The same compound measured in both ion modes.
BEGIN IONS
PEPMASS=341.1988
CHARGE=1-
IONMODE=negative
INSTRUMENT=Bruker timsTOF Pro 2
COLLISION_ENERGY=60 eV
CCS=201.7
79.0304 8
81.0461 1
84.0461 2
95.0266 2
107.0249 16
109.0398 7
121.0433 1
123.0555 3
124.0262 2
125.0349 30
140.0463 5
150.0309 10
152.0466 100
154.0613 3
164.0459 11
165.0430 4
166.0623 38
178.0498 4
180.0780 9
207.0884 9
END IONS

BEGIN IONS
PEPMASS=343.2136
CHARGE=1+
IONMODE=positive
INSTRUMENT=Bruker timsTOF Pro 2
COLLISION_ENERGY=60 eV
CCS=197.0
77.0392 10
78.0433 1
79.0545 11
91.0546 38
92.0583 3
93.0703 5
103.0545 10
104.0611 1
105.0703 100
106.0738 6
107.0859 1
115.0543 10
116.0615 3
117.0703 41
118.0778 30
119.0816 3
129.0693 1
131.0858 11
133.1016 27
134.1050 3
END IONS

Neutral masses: 342.2061 from 341.1988 as [M-H]-, 342.2063 from 343.2136 as [M+H]+.
FORMULA	C19H26N4O2
FRAGMENTS	from the [M+H]+ precursor, 133.1016 C10H13+, 118.0778 C9H10+, 117.0703 C9H9+, 105.0703 C8H9+, 91.0546 C7H7+
SMILES	CC(C)c1ccc(CN2CCN(c3cc(=O)n(C)c(=O)[nH]3)CC2)cc1
